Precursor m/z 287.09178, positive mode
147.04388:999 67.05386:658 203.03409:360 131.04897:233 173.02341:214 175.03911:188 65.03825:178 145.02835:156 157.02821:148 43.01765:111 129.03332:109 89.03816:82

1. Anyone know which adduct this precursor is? [M+H-H2O]+
2. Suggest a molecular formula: C16H16O6
3. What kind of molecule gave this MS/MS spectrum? Phenylpropanoids and polyketides > Coumarins and derivatives > Furanocoumarins
4. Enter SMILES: CC(C)(O)C(O)COc1c2occc2cc2ccc(=O)oc12
5. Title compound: Heraclenol
6. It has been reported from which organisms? Skimmia laureola, Rhadinothamnus rudis and 9 more
7. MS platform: Orbitrap ID-X
8. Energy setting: NCE 60%
